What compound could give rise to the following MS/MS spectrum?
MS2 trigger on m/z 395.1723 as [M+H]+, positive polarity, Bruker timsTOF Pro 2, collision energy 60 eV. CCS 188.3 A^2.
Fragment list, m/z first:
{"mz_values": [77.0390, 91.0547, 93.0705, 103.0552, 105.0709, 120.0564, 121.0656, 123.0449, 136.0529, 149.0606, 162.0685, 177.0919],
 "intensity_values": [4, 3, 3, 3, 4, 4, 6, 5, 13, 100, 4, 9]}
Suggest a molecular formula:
C21H22N4O4
SMILES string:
C1COc2ccc(C(CC)NC(=O)CCc3nc(-c4ccccn4)no3)cc2O1
